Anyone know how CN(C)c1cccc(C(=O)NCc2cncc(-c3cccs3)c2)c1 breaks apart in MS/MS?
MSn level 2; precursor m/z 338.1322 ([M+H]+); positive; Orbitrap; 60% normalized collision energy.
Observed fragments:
42.034 [11%](C2H4N+) 79.054 [13%](C6H7+) 91.054 [4%](C7H7+) 93.070 [5%] 105.057 [6%](C7H7N+) 106.065 [7%](C7H8N+) 107.073 [13%](C7H9N+) 120.081 [100%](C8H10N+)
134.060 [5%](C8H8NO+) 138.091 [43%] 147.026 [6%] 148.076 [57%](C9H10NO+) 163.087 [13%](C9H11N2O+) 164.095 [7%](C9H12N2O+) 173.030 [7%](C10H7NS+) 174.037 [19%](C10H8NS+)
